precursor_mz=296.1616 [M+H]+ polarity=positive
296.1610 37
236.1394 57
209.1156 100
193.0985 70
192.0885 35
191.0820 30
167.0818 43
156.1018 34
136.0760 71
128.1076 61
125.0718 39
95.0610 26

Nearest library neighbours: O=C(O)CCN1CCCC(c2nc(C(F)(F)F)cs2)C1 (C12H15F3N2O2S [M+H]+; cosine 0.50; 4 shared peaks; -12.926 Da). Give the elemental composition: C14H21N3O4. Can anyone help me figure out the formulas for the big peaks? 236.1394 C12H18N3O2+; 193.0985 C10H13N2O2+; 192.0885 C10H12N2O2+; 191.0820 C10H11N2O2+; 156.1018 C8H14NO2+; 136.0760 C8H10NO+; 128.1076 C7H14NO+; 125.0718 C6H9N2O+. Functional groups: ester; methoxy; tertiary amine; pyrimidine. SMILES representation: N(Cc1cc(=O)n(C)c(=O)n1C)(C1CC1)C(C)C(=O)OC. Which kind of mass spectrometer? Bruker timsTOF Pro 2. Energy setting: stepped 20/40/60 eV.
